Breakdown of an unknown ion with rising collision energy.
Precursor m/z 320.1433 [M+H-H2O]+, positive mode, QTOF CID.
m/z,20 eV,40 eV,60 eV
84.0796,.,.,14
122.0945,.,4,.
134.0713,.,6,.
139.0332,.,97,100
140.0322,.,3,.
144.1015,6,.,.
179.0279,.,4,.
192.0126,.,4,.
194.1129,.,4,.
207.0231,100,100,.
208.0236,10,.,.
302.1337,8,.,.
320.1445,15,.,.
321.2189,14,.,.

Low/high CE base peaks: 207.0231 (C9H7N2O2S+) / 139.0332 (C6H7N2S+).
- Elemental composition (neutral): C16H23N3O3S
- Inferred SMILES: O=C(NCC(C)(O)C(C)CC)c1cnc2sc(C)c(C)n2c1=O
